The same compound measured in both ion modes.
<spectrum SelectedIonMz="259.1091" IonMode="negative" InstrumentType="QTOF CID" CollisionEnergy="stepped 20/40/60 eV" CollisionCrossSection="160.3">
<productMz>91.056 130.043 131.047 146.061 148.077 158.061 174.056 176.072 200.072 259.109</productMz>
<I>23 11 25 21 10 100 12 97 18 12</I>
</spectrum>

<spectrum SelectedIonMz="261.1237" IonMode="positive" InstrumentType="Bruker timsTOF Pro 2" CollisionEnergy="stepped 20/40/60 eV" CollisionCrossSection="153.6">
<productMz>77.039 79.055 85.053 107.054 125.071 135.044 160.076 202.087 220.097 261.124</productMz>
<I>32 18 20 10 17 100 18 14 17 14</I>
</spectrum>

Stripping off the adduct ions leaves 260.1164 from 259.1091 as [M-H]-, 260.1164 from 261.1237 as [M+H]+.
Q: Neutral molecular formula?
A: C14H16N2O3
Q: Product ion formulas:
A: from the [M-H]- precursor, 148.077 C9H10NO-; 146.061 C9H8NO-; 130.043 C9H6O-; 91.056 C7H7-
Q: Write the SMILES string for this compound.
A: Cc1noc(C)c1N(C)Cc1ccccc1C(=O)O
